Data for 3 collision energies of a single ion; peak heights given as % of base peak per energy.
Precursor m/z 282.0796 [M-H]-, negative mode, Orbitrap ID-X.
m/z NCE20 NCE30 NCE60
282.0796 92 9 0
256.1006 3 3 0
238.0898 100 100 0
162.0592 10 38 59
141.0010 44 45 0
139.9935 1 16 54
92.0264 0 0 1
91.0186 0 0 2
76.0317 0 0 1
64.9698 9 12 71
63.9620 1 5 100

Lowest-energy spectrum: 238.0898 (C12H16NO2S-) on top. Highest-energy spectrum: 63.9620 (O2S-) on top.
fragments: 238.0898 C12H16NO2S-, 162.0592 C6H12NO2S-, 141.0010 C6H5O2S-, 139.9935 C6H4O2S-, 64.9698 HO2S-, 63.9620 O2S-
formula: C13H17NO4S
smiles: CC1CCN(S(=O)(=O)c2ccc(C(=O)O)cc2)CC1
